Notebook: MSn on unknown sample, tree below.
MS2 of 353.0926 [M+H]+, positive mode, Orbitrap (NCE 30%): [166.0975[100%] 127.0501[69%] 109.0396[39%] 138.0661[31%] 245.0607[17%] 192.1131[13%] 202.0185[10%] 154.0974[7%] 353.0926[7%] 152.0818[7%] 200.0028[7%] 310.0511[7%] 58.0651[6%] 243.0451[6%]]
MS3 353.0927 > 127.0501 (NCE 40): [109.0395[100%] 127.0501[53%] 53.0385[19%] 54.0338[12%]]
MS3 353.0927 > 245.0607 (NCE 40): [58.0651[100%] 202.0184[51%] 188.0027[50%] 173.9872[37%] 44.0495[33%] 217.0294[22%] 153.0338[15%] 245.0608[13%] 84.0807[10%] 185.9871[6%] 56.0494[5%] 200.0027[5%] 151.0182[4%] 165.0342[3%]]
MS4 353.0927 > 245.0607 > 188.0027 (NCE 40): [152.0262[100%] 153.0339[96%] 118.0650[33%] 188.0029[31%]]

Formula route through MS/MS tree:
C16H19Cl2N4O+ -(C5H4N2O)-> C11H15Cl2N2+ -(C3H7N)-> C8H8Cl2N+
1. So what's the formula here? C16H18Cl2N4O
2. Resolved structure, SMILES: Cc1cc(C(=O)N2CCCN(c3ccc(Cl)c(Cl)c3)CC2)n[nH]1
3. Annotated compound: 1-(3,4-dichlorophenyl)-4-(3-methyl-1H-pyrazole-5-carbonyl)-1,4-diazepane
